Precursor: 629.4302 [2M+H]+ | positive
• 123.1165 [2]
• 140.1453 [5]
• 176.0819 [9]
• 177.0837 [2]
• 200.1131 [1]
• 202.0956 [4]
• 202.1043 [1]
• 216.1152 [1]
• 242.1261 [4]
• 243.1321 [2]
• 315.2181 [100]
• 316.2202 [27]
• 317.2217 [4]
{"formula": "C18H26N4O", "precursor_ion": "C36H53N8O2+", "fragments": "315.2181 C18H27N4O+; 176.0819 C9H10N3O+; 140.1453 C9H18N+", "groups": "secondary amine; pyridine; piperidine; pyrimidine", "smiles": "c1cc(C)cn2c(=O)cc(NC3CC(C)(C)NC(C)(C)C3)nc12", "instrument": "Bruker timsTOF Pro 2", "collision_energy": "stepped 20/40/60 eV", "ccs": "266.8"}
